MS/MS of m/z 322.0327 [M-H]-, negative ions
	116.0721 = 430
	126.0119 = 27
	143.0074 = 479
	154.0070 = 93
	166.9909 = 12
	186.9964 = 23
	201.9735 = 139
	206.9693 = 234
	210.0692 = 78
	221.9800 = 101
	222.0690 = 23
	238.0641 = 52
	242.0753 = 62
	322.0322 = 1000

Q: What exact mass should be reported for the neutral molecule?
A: 323.0394
Q: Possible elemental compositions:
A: C12H15ClFNO4S (+1.7 ppm), C7H19Cl2N5OS2 (-2.6 ppm), C8H5F4N7O3 (+3.0 ppm); 88 CHNOPSFCl formulas within 10 ppm
Q: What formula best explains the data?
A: C12H15ClFNO4S
Q: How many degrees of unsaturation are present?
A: 5
Q: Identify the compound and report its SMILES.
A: CC(C)C(NS(=O)(=O)Cc1cc(Cl)ccc1F)C(=O)O
Q: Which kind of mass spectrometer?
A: Bruker timsTOF Pro 2
Q: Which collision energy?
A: 20/40/60 eV combined
Q: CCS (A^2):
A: 166.4
